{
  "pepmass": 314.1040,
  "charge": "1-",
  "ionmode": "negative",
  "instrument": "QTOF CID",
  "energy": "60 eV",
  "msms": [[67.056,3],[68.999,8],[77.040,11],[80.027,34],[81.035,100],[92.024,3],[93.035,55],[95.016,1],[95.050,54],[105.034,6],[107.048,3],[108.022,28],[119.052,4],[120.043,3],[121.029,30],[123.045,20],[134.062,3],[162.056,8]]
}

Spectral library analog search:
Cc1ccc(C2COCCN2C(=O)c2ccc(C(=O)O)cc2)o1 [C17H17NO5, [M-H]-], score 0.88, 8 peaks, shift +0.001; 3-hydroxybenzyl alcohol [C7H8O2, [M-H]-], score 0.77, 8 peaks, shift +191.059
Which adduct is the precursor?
[M-H]-
Formula:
C17H17NO5
Peak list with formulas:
121.029 C7H5O2-, 95.050 C6H7O-, 93.035 C6H5O-, 81.035 C5H5O-, 80.027 C5H4O-
Elucidated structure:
Cc1ccc(C2COCCN2C(=O)c2cccc(C(=O)O)c2)o1
